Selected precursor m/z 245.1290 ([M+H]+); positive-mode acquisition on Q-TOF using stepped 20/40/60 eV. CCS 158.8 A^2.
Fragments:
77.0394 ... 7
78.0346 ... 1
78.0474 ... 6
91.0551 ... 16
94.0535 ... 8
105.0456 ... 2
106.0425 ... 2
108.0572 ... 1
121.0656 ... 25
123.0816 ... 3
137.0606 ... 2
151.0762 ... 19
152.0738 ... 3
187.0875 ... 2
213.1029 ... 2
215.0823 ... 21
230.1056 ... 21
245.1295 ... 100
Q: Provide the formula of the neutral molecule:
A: C14H16N2O2
Q: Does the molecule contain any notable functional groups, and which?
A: methoxy; aniline nitrogen; benzene ring; pyridine
Q: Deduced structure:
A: COc1ccc(OC)c(CNc2cccnc2)c1
